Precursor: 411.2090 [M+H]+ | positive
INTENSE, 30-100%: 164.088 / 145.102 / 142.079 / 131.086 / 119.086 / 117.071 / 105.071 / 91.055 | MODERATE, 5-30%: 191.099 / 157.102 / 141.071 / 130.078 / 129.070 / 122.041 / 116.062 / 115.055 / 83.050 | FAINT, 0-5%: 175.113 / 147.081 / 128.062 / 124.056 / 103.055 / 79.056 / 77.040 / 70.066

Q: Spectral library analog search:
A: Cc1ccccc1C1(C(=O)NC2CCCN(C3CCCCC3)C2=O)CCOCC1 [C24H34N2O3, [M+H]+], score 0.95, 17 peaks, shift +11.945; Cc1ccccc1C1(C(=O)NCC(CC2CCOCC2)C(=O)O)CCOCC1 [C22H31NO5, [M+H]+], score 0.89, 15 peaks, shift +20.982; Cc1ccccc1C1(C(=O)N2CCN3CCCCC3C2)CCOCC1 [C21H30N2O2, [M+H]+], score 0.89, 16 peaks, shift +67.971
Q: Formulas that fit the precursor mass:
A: C24H27FN2O3 (+2.8 ppm), C12H30N10O2S2 (+5.5 ppm), C14H28ClF5N6 (+8.1 ppm), C20H23FN8O (+9.4 ppm); 95 CHNOPSFCl formulas within 10 ppm
Q: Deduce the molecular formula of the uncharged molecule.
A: C24H27FN2O3
Q: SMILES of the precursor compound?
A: Cc1ccccc1C1(C(=O)NC2CCCN(c3ccccc3F)C2=O)CCOCC1
Q: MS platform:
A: Bruker timsTOF Pro 2
Q: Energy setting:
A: 60 eV
Q: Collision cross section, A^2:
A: 196.8
